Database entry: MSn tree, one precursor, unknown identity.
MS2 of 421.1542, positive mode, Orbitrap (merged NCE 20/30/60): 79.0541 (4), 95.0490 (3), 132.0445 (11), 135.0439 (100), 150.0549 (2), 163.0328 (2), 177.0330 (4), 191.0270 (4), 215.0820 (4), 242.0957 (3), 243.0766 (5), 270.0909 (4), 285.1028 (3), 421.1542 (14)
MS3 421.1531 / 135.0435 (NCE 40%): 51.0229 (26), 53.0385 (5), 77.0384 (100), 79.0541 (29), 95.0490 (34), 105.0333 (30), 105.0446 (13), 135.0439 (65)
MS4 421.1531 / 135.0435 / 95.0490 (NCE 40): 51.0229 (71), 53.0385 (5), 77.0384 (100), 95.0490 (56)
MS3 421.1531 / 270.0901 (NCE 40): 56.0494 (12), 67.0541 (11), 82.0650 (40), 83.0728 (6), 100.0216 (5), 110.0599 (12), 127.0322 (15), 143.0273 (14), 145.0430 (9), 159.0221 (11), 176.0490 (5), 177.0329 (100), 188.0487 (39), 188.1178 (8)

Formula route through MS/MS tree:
C19H25N4O5S+, minus C11H18N4O3S gives C8H7O2+, minus C2O gives C6H7O+
C19H25N4O5S+, minus C8H9NO2 gives C11H16N3O3S+
- Which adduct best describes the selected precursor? [M+H]+
- Chemical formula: C19H24N4O5S
- Molecular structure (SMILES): CCn1cnc(S(=O)(=O)N2CCC(C(=O)NCc3ccc4c(c3)OCO4)CC2)c1
- What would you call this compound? N-[(2H-1,3-BENZODIOXOL-5-YL)METHYL]-1-[(1-ETHYL-1H-IMIDAZOL-4-YL)SULFONYL]PIPERIDINE-4-CARBOXAMIDE
